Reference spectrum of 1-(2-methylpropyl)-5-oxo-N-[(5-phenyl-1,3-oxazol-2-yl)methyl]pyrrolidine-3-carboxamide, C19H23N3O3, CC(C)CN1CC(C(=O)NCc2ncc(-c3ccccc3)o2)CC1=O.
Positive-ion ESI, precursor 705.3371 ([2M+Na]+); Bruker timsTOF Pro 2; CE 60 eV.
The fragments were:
**Big peaks (over 30%)** 364.1637
**Mid-size peaks (5 to 30%)** 208.0845,208.1086
**Small peaks (up to 5%)** 230.0827,231.0799
CCS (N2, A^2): 266.5
